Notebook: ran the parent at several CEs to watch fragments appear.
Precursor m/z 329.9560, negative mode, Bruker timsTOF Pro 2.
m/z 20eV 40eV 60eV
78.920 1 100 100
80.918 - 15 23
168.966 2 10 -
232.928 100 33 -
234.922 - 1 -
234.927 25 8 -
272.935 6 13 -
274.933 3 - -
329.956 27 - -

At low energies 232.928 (C7H6BrO2S-) dominates the spectrum; 78.920 (Br-) does so at high energies.
So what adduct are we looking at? [M-H]-. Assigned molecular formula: C10H10BrN3O3S. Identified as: 5-bromo-2-methyl-N-(5-methyl-1,2,4-oxadiazol-3-yl)benzene-1-sulfonamide. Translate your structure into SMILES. Cc1nc(NS(=O)(=O)c2cc(Br)ccc2C)no1.
